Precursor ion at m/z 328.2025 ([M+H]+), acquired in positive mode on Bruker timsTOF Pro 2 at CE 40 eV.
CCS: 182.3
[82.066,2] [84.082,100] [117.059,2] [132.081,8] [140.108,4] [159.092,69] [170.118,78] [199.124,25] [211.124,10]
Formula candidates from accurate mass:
C19H25N3O2 (+1.7 ppm), C9H23F2N9O2 (+2.9 ppm), C14H25F4N3O (+5.6 ppm), C13H30ClN3O4 (+8.4 ppm), C16H29N3O2S (-8.6 ppm); 27 CHNOPSFCl formulas within 10 ppm
Determine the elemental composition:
C19H25N3O2
Precursor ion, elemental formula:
C19H26N3O2+
Exercise: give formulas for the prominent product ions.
170.118 C9H16NO2+, 159.092 C10H11N2+, 84.082 C5H10N+
What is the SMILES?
Cc1[nH]c(C2CCCN2CC2(CO)COC2)nc1-c1ccccc1
